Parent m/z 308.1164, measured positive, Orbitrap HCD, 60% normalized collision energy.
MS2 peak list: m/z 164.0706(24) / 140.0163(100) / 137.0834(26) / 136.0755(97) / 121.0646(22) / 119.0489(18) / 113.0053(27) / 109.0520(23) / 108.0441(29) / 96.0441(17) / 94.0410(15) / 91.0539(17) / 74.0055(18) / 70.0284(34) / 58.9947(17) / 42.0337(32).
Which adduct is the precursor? [M+H]+
Assigned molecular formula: C13H17N5O2S
Translate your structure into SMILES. CCOc1ccc(NC(=O)C(C)Sc2nnnn2C)cc1
